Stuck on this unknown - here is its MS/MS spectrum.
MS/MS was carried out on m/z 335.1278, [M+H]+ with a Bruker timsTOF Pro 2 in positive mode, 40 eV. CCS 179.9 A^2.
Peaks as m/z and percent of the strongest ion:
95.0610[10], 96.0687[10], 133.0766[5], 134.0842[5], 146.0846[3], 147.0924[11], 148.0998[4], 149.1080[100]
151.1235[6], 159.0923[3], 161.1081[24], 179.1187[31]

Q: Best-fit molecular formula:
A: C16H19ClN4O2
Q: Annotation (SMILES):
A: Cn1ccnc1C(NC(=O)c1ccc(Cl)cn1)C1CCOCC1
